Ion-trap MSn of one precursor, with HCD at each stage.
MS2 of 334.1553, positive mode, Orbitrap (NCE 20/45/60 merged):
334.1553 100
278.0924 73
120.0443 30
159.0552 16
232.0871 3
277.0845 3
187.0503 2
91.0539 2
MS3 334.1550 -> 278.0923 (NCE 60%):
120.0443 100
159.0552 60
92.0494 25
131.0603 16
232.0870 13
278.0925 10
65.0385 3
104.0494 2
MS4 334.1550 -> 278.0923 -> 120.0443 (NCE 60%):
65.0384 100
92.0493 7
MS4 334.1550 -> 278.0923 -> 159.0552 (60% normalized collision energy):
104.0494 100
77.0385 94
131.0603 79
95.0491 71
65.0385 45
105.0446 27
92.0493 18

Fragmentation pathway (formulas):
C20H20N3O2+ -(C4H8)-> C16H12N3O2+
adduct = [M+H]+
formula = C20H19N3O2
smiles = CCCCn1c(=O)c(-c2nc3ccccc3[nH]2)c(O)c2ccccc21
